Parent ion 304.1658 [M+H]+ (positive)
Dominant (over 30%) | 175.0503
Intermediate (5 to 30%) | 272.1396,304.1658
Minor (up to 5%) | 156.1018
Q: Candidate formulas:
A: C16H21N3O3 (+0.8 ppm), C14H23F2N3S (+1.5 ppm), C9H21N9OS (-1.5 ppm); 11 CHNOPSFCl formulas within 5 ppm
Q: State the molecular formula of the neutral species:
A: C16H21N3O3
Q: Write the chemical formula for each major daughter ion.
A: 272.1396 C15H18N3O2+, 175.0503 C9H7N2O2+
Q: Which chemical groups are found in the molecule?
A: amide, methoxy, pyridine, piperidine, pyrazole
Q: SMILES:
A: COc1ccc2c(C(=O)N3CCCC(C)(OC)C3)cnn2c1
Q: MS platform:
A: Orbitrap ID-X
Q: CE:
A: NCE 20
